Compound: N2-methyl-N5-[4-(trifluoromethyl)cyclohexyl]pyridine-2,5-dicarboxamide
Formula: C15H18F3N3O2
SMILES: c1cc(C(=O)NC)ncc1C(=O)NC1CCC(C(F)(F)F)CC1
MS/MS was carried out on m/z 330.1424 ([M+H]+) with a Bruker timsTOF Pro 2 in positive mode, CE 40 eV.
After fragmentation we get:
107.0608	3
111.0611	9
131.0671	58
151.0735	84
162.0667	14
194.0791	22
271.1062	18
312.1332	100
